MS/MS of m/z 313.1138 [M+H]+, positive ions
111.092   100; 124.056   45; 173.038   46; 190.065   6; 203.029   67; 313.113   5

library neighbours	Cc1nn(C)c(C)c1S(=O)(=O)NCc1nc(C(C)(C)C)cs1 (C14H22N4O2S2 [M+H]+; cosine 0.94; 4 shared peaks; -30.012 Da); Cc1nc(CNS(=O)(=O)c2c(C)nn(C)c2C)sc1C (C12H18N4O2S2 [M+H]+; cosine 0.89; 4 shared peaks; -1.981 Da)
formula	C13H17FN4O2S
precursor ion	C13H18FN4O2S+
fragments	203.029 C7H8FN2O2S+; 190.065 C6H12N3O2S+; 173.038 C6H9N2O2S+; 124.056 C7H7FN+; 111.092 C6H11N2+
smiles	Cc1nn(C)c(C)c1S(=O)(=O)NC(C)c1ncccc1F
name	N-[1-(3-fluoropyridin-2-yl)ethyl]-1,3,5-trimethyl-1H-pyrazole-4-sulfonamide
instrument	Bruker timsTOF Pro 2
collision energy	20 eV
ccs	167.7
